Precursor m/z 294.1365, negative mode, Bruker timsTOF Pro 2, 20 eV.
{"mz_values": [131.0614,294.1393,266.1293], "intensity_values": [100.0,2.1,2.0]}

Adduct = [M-H]-
Neutral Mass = 295.1433
Formula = C16H17N5O
Name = 4-(1H-pyrrol-1-yl)-N-[2-(1H-1,2,3-triazol-1-yl)phenyl]butanamide
Smiles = N(C(=O)CCCn1cccc1)c1ccccc1-n1ccnn1
